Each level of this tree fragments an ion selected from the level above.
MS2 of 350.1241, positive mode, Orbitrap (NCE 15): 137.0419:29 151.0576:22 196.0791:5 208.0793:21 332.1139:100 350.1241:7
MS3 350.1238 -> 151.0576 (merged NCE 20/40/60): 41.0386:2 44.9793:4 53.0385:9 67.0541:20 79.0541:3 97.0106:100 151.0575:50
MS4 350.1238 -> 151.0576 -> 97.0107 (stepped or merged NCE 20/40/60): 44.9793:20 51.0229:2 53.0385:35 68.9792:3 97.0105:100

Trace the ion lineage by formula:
C18H24NO2S2+ -(C9H13NO2S)-> C9H11S+ -(C4H6)-> C5H5S+
Q: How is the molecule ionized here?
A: [M+H]+
Q: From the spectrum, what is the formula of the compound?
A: C18H23NO2S2
Q: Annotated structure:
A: CC(O)(CNC(=O)C1(c2cccs2)CCCC1)Cc1ccsc1
